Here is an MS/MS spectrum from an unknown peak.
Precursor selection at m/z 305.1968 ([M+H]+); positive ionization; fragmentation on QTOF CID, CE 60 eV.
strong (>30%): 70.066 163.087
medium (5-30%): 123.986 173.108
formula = C16H24N4O2
smiles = CCC(=O)N1CCC(NC(=O)Nc2c(C)cc(C)nc2C)C1
